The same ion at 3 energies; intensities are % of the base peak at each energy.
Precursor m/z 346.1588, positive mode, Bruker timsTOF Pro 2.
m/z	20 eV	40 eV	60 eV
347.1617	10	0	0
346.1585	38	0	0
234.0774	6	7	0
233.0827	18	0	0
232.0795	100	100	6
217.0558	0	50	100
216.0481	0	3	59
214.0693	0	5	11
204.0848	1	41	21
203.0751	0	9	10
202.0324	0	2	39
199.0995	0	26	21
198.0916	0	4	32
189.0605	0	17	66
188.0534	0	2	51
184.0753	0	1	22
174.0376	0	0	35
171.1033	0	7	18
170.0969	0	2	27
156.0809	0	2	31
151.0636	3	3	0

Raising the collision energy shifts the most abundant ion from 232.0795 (C13H14NOS+) to 217.0558 (C12H11NOS+).
Adduct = [M+H]+
Fragments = 232.0795 C13H14NOS+; 217.0558 C12H11NOS+; 216.0481 C12H10NOS+; 214.0693 C13H12NS+; 204.0848 C12H14NS+; 203.0751 C12H13NS+; 202.0324 C11H8NOS+; 189.0605 C11H11NS+
Formula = C18H23N3O2S
Smiles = s1c(C)c(C)c(C(=O)N2CCNC(=O)CC2)c1-n1c(C)ccc1C
